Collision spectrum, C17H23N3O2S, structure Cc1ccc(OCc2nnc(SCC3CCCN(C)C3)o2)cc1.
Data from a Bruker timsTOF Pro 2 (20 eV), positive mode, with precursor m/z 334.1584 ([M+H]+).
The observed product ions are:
above 30% of base peak: 334.1588 144.0846 112.1127 | 5-30%: 227.1092 187.0905
